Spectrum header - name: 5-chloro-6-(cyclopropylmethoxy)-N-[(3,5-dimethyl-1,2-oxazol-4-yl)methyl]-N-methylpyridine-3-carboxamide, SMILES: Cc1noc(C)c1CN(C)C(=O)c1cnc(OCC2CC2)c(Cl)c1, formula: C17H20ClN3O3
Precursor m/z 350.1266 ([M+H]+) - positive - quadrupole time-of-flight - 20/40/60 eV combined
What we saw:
m/e | rel. int. (%) | Annotation
68.0498 | 21 | C4H6N+
72.9841 | 8 | 
82.0653 | 12 | C5H8N+
110.0609 | 57 | C6H8NO+
124.0760 | 7 | C7H10NO+
127.9904 | 14 | C5H3ClNO+
155.9854 | 64 | C6H3ClNO2+
169.0172 | 43 | C7H6ClN2O+
187.0273 | 26 | C7H8ClN2O2+
210.0319 | 26 | C10H9ClNO2+
211.0312 | 6 | 
241.0740 | 10 | C11H14ClN2O2+
253.0373 | 9 | 
296.0794 | 100 | C13H15ClN3O3+
350.1267 | 96 | C17H21ClN3O3+
